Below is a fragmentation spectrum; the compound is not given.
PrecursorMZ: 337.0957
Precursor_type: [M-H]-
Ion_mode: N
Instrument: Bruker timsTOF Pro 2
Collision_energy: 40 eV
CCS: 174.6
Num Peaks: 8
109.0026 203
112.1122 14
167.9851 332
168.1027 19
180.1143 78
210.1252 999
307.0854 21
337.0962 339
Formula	C12H17F3N4O2S
Smiles	CC(C)CC1COCCN1C(=O)Nc1nnc(C(F)(F)F)s1
